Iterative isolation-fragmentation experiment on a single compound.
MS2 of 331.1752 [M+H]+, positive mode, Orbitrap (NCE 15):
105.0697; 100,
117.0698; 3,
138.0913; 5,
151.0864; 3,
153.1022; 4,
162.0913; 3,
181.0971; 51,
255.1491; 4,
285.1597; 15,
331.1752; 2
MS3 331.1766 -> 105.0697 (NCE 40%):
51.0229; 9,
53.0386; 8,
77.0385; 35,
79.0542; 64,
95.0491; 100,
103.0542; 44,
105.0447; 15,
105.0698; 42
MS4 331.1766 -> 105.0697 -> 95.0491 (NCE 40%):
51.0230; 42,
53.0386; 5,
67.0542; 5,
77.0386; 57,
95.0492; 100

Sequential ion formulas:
C17H23N4O3+ -(C9H14N4O3)-> C8H9+
FORMULA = C17H22N4O3
SMILES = CC(NC(=O)Cn1cc(C2(O)CCOCC2)nn1)c1ccccc1
